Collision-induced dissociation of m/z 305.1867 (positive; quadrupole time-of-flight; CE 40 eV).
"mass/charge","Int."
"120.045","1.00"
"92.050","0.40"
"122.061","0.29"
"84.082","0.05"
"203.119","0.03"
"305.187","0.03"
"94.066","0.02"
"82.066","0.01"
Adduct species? [M+H]+. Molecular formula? C17H24N2O3. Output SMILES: Cc1ncccc1C(=O)N1CCC(OCC2CCOC2)CC1.
